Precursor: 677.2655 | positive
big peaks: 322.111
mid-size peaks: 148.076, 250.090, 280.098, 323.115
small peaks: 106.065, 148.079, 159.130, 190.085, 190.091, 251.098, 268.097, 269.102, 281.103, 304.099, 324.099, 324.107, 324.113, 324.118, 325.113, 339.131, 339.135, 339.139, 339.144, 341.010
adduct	[2M+H]+
neutral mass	338.1300
formula	C16H22N2O4S
fragments	322.111 C16H20NO4S+, 250.090 C13H16NO2S+, 148.076 C9H10NO+
smiles	NC(=O)CCN(C(=O)CS(=O)(=O)C1CCCC1)c1ccccc1
name	3-[2-(cyclopentanesulfonyl)-N-phenylacetamido]propanamide
instrument	Bruker timsTOF Pro 2
collision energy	40 eV
ccs	242.7
